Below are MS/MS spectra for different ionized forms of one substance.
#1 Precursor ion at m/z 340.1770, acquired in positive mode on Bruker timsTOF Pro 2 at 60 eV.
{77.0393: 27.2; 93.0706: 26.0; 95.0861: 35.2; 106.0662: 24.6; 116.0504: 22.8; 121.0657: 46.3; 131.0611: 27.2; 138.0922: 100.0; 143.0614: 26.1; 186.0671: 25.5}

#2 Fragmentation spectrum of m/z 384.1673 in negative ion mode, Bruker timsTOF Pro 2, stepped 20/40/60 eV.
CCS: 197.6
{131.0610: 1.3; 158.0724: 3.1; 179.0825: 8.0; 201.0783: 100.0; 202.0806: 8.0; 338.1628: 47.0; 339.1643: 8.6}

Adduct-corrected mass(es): 339.1697 from 340.1770 as [M+H]+, 339.1691 from 384.1673 as [M+HCOO]-.
1. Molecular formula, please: C18H21N5O2
2. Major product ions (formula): from the [M+H]+ precursor, 143.0614 C9H7N2+; 138.0922 C8H12NO+; 121.0657 C8H9O+; 95.0861 C7H11+; 77.0393 C6H5+
3. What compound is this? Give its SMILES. O=C1CC2(NC(=O)Nc3cnn(-c4ccccc4)c3)CCCCC2N1
